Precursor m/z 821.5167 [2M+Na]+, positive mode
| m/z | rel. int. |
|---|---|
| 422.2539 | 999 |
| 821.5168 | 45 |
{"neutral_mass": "399.2634", "formula": "C22H33N5O2", "rdbe": "9", "instrument": "Bruker timsTOF Pro 2", "collision_energy": "20 eV", "ccs": "287.9"}
